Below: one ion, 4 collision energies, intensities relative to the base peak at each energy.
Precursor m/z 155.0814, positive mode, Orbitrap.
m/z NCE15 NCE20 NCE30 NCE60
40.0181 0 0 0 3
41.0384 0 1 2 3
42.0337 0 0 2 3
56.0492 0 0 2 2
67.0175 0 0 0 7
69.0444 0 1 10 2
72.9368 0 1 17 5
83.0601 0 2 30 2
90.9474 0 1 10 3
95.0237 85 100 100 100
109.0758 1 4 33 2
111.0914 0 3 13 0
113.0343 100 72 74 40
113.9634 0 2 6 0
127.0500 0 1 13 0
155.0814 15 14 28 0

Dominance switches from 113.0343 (C4H5N2O2+) to 95.0237 (C4H3N2O+) across the collision energy range.
Precursor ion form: [M+H]+
Interpreted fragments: 127.0500 C5H7N2O2+, 113.0343 C4H5N2O2+, 111.0914 C6H11N2+, 109.0758 C6H9N2+, 95.0237 C4H3N2O+, 83.0601 C4H7N2+
Which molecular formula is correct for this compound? C7H10N2O2
Assigned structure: CC(C)n1nccc1C(=O)O
Proper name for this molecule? 1-isopropyl-1h-pyrazole-5-carboxylic acid
